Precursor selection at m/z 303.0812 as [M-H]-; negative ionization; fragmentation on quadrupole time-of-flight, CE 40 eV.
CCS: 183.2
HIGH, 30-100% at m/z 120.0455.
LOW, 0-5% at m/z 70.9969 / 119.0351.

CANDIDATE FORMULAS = C7H18ClFN6O2S (+0.1 ppm), C13H10F2N6O (+0.2 ppm), C15H16N2O3S (+1.0 ppm), C15H16F4S (-7.9 ppm); 60 CHNOPSFCl formulas within 10 ppm
FORMULA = C15H16N2O3S
PRECURSOR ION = C15H15N2O3S-
FRAGMENTS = 120.0455 C7H6NO-
SMILES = CCC(NC(=O)c1cccc(C(=O)O)c1)c1ncc(C)s1
